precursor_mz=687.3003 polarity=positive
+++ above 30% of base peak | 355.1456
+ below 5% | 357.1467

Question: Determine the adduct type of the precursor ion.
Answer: [2M+Na]+
Question: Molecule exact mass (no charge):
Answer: 332.1558
Question: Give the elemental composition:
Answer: C18H24N2O2S
Question: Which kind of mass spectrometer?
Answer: Bruker timsTOF Pro 2
Question: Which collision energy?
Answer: 40 eV
Question: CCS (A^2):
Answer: 250.3
